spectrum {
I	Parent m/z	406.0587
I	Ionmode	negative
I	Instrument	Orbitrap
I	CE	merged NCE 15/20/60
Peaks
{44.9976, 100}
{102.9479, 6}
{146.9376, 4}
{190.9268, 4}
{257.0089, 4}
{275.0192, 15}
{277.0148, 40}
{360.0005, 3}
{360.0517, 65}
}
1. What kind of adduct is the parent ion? [M+HCOO]-
2. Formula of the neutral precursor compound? C15H12ClF4N3O
3. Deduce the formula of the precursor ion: C16H13ClF4N3O3-
4. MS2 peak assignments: 360.0517 C15H11ClF4N3O-; 277.0148 C11H6ClF4N2-; 257.0089 C11H5ClF3N2-
5. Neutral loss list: CH2O2 (formic acid from the adduct) to 360.0517
6. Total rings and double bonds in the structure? 9
7. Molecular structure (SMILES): C1CC1NC(=O)c1cc(-c2nc(C(F)(F)F)cn2C)c(F)cc1Cl
